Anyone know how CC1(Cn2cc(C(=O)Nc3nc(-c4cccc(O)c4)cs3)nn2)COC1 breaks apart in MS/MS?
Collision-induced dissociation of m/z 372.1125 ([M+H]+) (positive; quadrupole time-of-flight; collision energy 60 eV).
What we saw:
intense, 30-100%:
219.0228 [C10H7N2O2S+],217.0437,205.0432 [C10H9N2OS+],164.0169,151.0217,150.0140,133.0114,123.0263,118.0419,107.0493,94.0658
moderate, 5-30%:
193.0439 [C9H9N2OS+],178.0324 [C9H8NOS+],176.0164 [C9H6NOS+],166.0329,158.0068 [C9H4NS+],137.0064,132.0444,121.0114,119.0493
Collision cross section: 196.3
